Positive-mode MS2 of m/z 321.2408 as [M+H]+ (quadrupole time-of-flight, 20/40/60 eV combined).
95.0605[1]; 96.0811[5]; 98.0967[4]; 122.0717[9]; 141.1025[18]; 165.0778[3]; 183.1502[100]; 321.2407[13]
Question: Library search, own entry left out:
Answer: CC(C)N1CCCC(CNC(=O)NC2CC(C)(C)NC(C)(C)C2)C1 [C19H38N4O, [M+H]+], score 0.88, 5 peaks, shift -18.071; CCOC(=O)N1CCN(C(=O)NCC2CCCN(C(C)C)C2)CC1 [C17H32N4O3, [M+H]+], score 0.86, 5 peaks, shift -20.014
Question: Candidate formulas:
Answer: C18H31F3O (+2.6 ppm), C16H28N6O (+3.3 ppm), C20H32O3 (-5.1 ppm); 13 CHNOPSFCl formulas within 10 ppm
Question: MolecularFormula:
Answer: C16H28N6O
Question: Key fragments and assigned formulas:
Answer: 183.1502 C10H19N2O+, 141.1025 C7H13N2O+, 122.0717 C6H8N3+, 98.0967 C6H12N+, 96.0811 C6H10N+
Question: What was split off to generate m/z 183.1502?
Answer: C6H10N4
Question: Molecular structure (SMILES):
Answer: CC(C)N1CCCC(CNC(=O)NCCNc2ncccn2)C1
